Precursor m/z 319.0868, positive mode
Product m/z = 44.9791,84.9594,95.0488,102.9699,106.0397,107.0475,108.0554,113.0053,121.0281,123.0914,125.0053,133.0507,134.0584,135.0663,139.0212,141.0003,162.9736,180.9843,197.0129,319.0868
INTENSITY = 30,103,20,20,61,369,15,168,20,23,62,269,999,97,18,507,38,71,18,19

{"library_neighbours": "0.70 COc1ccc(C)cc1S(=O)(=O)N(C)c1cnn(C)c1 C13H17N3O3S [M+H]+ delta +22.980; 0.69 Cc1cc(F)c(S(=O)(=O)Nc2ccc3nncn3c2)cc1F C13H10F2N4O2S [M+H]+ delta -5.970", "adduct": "[M+H]+", "neutral_mass": "318.0787", "candidate_formulas": "C16H15ClF4 (-1.0 ppm), C14H14N4O3S (+2.7 ppm), C10H19FO8S (+3.3 ppm), C12H16F2N4S2 (+3.4 ppm); 38 CHNOPSFCl formulas within 5 ppm", "formula": "C14H14N4O3S", "fragments": "141.0003 C6H5O2S+, 135.0663 C6H7N4+, 134.0584 C6H6N4+, 133.0507 C6H5N4+, 125.0053 C6H5OS+, 113.0053 C5H5OS+", "groups": "sulfonamide, benzene ring, pyrazole, pyrimidine", "smiles": "CCOc1ccccc1S(=O)(=O)Nc1cnc2ccnn2c1", "instrument": "Orbitrap ID-X", "collision_energy": "NCE 45%"}
